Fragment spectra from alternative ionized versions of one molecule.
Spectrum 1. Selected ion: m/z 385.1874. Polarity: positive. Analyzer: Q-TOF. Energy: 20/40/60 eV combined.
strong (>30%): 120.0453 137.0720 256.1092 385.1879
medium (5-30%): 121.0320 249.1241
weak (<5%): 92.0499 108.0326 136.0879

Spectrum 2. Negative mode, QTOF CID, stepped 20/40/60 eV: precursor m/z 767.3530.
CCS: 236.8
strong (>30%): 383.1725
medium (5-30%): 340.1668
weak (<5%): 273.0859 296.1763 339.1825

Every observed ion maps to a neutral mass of 384.1801 from 385.1874 as [M+H]+; 384.1801 from 767.3530 as [2M-H]-.
Formula	C20H24N4O4
Fragments	from the [M+H]+ precursor, 256.1092 C14H14N3O2+, 249.1241 C13H17N2O3+, 137.0720 C7H9N2O+, 120.0453 C7H6NO+, 92.0499 C6H6N+
Smiles	CCCc1cc(C(=O)Nc2ccc(C(=O)N3CCC(C(=O)O)CC3)cc2)[nH]n1
